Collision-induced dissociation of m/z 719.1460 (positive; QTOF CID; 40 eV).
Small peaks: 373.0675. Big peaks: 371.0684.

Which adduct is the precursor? [2M+Na]+
Exact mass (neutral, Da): 348.0780
What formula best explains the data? C16H16N2O5S
Best-matching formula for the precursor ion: C32H32N4NaO10S2+
